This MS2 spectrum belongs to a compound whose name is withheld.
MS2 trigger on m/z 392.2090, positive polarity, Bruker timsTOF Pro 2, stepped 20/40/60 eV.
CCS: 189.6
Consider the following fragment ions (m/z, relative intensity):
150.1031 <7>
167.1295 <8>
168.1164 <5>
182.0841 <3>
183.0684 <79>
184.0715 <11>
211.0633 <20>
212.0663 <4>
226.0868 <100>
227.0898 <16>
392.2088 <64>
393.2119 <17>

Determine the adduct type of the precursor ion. [M+H]+. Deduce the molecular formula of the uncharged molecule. C22H25N5O2. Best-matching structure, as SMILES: CCc1nc2n(n1)CC(NC(=O)c1ccccc1Nc1ccc(OC)cc1)CC2.
